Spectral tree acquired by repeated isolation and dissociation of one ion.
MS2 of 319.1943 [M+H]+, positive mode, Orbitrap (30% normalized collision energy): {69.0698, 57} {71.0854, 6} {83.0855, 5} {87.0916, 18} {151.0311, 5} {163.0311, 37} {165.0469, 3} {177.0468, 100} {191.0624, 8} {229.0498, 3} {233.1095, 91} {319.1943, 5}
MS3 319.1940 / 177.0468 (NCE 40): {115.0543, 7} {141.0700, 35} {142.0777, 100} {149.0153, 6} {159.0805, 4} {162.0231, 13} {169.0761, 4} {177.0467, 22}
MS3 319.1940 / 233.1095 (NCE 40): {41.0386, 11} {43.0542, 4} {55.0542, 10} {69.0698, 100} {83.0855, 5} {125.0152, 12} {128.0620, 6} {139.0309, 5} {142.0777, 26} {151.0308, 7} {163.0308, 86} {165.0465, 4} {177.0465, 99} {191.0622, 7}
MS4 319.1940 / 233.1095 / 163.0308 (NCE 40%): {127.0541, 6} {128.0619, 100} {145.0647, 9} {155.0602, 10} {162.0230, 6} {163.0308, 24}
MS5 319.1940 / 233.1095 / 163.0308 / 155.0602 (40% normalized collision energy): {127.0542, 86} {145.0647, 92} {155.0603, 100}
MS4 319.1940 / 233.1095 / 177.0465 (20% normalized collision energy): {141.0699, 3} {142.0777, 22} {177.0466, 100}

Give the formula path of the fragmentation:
C19H28ClN2+, minus C8H18N2 gives C11H10Cl+
C19H28ClN2+, minus C4H10N2 gives C15H18Cl+, minus C5H10 gives C10H8Cl+
C19H28ClN2+, minus C4H10N2 gives C15H18Cl+, minus C4H8 gives C11H10Cl+
Which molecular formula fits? C19H27ClN2
Report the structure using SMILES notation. CC1(C)CCC(CN2CCNCC2)=C(c2ccc(Cl)cc2)C1
